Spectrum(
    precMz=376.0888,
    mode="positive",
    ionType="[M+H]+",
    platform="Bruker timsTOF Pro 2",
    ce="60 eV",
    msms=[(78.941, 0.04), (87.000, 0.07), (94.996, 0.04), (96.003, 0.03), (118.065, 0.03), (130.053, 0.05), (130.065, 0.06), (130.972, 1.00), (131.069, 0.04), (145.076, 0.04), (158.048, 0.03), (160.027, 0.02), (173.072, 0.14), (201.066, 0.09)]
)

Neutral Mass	375.0808
Precursor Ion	C18H19ClN3O2S+
Formula	C18H18ClN3O2S
Groups	amide; benzene ring; thiophene; imidazole; aryl chloride
Smiles	O=C(c1ccc2[nH]c(=O)n(C3CC3)c2c1)N(CC)Cc1ccc(Cl)s1
Name	N-[(5-chlorothiophen-2-yl)methyl]-3-cyclopropyl-N-ethyl-2-oxo-2,3-dihydro-1H-1,3-benzodiazole-5-carboxamide
